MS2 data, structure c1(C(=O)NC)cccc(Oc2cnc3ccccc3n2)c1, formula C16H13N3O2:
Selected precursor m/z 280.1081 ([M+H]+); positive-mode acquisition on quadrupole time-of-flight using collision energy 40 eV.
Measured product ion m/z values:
77.0402:0.090 "C6H5+"
102.0346:0.257 "C7H4N+"
103.0190:0.079 "C7H3O+"
106.0661:0.281 "C7H8N+"
129.0455:0.880 "C8H5N2+"
134.0604:0.095 "C8H8NO+"
147.0559:0.100 "C8H7N2O+"
166.0660:0.167
192.0690:0.327 "C13H8N2+"
193.0768:0.618 "C13H9N2+"
195.0923:0.292 "C13H11N2+"
220.0647:0.082 "C14H8N2O+"
221.0720:1.000 "C14H9N2O+"
223.0872:0.303 "C14H11N2O+"
249.0668:0.255 "C15H9N2O2+"
Collision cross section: 166.0
